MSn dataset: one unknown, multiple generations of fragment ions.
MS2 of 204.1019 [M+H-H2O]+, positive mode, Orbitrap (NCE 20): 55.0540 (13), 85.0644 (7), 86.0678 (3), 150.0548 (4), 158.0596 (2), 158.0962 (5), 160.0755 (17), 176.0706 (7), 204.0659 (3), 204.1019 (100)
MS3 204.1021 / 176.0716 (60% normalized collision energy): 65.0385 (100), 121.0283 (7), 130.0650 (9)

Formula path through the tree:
C12H14NO2+, minus C2H4 gives C10H10NO2+
Formula: C12H15NO3
Smiles: O=C(O)c1ccc(N2CCC(O)CC2)cc1
Name: 4-(4-hydroxypiperidin-1-yl)benzoic acid
